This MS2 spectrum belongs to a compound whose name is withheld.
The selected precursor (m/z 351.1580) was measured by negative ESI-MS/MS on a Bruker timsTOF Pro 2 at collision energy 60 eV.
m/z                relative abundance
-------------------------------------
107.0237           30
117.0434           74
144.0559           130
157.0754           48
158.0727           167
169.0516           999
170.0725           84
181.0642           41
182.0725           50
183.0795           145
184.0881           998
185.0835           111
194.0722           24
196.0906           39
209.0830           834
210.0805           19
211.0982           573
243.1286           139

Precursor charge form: [M-H]-
Monoisotopic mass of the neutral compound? 352.1648
Which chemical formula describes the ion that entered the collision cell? C18H19N6O2-
Main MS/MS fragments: 211.0982 C12H11N4-, 209.0830 C12H9N4-, 184.0881 C11H10N3-, 169.0516 C9H5N4-, 158.0727 C9H8N3-
Annotate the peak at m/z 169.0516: C9H5N4-
Loss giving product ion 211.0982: C6H8N2O2
From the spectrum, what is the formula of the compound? C18H20N6O2
What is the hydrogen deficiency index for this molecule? 12
Which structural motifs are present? amide, methoxy, pyridine, pyrrolidine, imidazole, pyrazole
Candidate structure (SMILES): COC1CC(c2nc(-c3cccnc3)c[nH]2)N(C(=O)Cc2ccn[nH]2)C1
